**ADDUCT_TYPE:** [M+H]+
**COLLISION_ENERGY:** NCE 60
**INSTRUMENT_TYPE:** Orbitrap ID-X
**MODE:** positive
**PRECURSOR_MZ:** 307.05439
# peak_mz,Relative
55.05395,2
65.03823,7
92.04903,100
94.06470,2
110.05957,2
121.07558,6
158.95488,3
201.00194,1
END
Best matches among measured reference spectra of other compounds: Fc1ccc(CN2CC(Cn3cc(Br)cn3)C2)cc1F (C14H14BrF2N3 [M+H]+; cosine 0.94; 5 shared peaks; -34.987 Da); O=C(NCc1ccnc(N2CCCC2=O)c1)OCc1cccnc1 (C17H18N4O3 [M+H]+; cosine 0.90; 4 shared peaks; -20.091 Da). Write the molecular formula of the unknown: C13H15BrN4. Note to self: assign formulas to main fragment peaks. 121.07558 C7H9N2+; 92.04903 C6H6N+; 65.03823 C5H5+. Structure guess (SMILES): Brc1cnn(CC2CN(Cc3cccnc3)C2)c1.
